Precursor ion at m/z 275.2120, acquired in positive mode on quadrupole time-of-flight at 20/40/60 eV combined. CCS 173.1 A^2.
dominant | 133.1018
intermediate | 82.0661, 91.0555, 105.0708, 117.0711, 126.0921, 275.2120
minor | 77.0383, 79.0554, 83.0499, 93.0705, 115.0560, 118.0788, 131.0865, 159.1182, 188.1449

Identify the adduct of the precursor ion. [M+H]+. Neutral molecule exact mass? 274.2045. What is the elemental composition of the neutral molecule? C17H26N2O. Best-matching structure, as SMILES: Cc1cc(C)c(CNC(=O)CC2CCNCC2)c(C)c1. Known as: 2-(piperidin-4-yl)-N-[(2,4,6-trimethylphenyl)methyl]acetamide.
